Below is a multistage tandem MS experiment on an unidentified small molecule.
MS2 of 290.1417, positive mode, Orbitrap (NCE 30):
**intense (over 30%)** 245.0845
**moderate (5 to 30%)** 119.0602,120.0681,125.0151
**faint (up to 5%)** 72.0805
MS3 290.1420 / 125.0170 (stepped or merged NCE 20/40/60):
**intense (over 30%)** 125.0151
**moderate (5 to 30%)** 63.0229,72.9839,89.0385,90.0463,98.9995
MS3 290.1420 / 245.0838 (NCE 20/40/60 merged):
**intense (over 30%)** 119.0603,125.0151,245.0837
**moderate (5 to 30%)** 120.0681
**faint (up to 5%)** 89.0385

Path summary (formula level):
C16H21ClN3+, minus C2H7N gives C14H14ClN2+
{"adduct": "[M+H]+", "formula": "C16H20ClN3", "name": "Chloropyramine", "smiles": "CN(C)CCN(Cc1ccc(Cl)cc1)c1ccccn1"}
